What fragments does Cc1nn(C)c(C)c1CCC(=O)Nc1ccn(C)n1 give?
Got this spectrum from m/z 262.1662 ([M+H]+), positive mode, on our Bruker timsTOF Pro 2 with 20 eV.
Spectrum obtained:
98.072: 20 C4H8N3+, 123.092: 100 C7H11N2+, 165.103: 42 C9H13N2O+, 262.167: 38 C13H20N5O+
